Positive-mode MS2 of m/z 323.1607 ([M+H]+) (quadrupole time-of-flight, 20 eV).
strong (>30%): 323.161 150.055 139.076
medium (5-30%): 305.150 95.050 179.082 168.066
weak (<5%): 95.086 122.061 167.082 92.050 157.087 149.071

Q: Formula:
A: C16H22N2O5
Q: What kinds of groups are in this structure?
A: carboxylic acid; amide; methoxy; pyridine
Q: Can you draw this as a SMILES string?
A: c1(OC)cc(C)cnc1C(=O)NCC(C(=O)O)C1CCOCC1
